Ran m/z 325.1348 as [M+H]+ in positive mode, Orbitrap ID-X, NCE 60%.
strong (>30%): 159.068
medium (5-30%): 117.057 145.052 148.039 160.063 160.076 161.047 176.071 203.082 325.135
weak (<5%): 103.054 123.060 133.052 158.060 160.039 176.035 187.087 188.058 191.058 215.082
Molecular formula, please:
C19H17FN2O2
Enter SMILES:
COc1ccc2nccc(C(=O)NCCc3ccc(F)cc3)c2c1
